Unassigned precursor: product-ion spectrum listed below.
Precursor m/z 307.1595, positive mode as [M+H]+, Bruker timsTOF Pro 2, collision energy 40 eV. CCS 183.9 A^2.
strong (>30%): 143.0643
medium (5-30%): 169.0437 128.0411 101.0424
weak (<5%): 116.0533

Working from [M+H]+: M = 307.1595 - 1.0073 = 306.1522 Da.
Candidate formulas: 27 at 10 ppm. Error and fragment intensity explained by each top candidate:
C12H23FN4O2S -1.1 ppm, 100%
C15H22N4OS +2.6 ppm, 100%
C13H27N2O2PS -2.8 ppm, 100%
C8H19FN10S +7.6 ppm, 88%
Tied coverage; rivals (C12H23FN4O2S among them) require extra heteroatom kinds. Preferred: C15H22N4OS, +2.6 ppm, RDBE 7.
The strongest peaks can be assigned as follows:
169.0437 C7H9N2OS+, loss of C8H14N2
143.0643 C6H11N2S+, loss of C9H12N2O
128.0411 C5H8N2S+, loss of C10H15N2O
Matched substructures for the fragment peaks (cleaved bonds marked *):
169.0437 *C(=O)Nc1nc(CC)c(C)s1
143.0643 *Nc1nc(CC)c(C)s1
Structure: CCc1nc(NC(=O)NCC2CCC(C#N)CC2)sc1C (C15H22N4OS).
